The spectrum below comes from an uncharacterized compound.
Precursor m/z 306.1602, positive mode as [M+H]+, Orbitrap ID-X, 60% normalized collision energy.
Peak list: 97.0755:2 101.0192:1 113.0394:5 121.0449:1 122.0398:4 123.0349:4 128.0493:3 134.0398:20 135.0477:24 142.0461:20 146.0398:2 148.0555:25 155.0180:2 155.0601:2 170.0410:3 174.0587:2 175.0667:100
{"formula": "C16H20FN3O2", "smiles": "OCCC1COCCN1Cc1ccn(-c2cccc(F)c2)n1"}
